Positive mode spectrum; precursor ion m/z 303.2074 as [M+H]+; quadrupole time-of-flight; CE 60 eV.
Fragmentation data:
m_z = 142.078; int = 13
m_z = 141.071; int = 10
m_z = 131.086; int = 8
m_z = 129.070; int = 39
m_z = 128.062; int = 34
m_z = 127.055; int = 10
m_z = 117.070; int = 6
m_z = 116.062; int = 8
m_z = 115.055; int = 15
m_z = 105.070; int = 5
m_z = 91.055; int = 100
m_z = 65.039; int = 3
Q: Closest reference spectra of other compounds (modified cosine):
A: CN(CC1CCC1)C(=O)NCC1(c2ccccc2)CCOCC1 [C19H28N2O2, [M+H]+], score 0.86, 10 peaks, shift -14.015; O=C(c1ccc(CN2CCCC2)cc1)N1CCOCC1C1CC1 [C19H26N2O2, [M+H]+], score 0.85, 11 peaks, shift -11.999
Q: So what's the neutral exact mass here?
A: 302.1994
Q: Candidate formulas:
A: C11H26N8S (0.0 ppm), C18H26N2O2 (+2.3 ppm), C8H24F2N8O2 (+3.6 ppm), C17H31ClO2 (-3.8 ppm), C15H30N2O2S (-8.9 ppm); 11 CHNOPSFCl formulas within 10 ppm
Q: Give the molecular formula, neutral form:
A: C18H26N2O2
Q: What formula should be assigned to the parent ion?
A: C18H27N2O2+
Q: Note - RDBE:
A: 7
Q: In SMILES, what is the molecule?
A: C(NC(=O)NCC1CCC1)C1(c2ccccc2)CCOCC1
